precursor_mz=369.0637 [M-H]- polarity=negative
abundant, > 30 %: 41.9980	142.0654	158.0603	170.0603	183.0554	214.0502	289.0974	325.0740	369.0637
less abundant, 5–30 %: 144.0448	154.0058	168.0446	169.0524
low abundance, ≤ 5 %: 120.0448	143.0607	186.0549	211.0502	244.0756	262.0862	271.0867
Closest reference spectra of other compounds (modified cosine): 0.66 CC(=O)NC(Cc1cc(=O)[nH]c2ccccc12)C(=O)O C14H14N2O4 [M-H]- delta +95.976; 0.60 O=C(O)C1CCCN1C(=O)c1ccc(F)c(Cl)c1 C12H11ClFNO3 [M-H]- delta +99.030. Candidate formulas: C13H16ClN6O3P (-0.1 ppm), C13H15F4N2O4P (+1.1 ppm), C19H15ClN2O4 (-2.9 ppm), C8H16ClF4N6O2P (+3.4 ppm), C11H16ClFN4O7 (+4.9 ppm); 82 CHNOPSFCl formulas within 5 ppm. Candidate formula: C19H15ClN2O4. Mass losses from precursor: CO2 (carbon dioxide) to 325.0740. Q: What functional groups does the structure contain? carboxylic acid, amide, benzene ring, pyridine, aryl chloride. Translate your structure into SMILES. O=C(NC(Cc1cc(=O)[nH]c2ccccc12)C(=O)O)c1ccccc1Cl. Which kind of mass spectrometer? Orbitrap ID-X. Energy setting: merged NCE 15/20/60.
